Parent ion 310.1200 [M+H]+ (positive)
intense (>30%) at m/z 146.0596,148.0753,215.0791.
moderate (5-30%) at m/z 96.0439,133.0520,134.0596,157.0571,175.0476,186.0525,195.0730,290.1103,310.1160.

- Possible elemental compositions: C14H16FN3O4 (+0.8 ppm), C16H20ClNO3 (-1.4 ppm), C9H19F4N3O2S (-2.2 ppm); 21 CHNOPSFCl formulas within 5 ppm
- What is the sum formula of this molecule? C16H20ClNO3
- Major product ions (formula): 148.0753 C9H10NO+; 146.0596 C9H8NO+; 134.0596 C8H8NO+
- Structure, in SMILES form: COc1cc(NC(=O)C2CC3CCC2C3)c(OC)cc1Cl
- Instrument: Orbitrap ID-X
- Energy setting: 30% (normalized)
